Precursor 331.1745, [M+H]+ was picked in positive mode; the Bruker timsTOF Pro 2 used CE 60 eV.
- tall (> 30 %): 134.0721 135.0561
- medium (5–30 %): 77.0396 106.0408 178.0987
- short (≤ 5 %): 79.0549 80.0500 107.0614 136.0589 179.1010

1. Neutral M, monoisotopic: 330.1667
2. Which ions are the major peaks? 178.0987 C9H12N3O+, 135.0561 C7H7N2O+
3. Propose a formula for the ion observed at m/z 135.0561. C7H7N2O+
4. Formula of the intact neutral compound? C15H21F3N4O
5. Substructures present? amide; tertiary amine; piperazine; pyrazole; trifluoromethyl
6. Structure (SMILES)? CC1(C)CN(CC(F)(F)F)CCN1C(=O)c1n[nH]c2c1CCC2
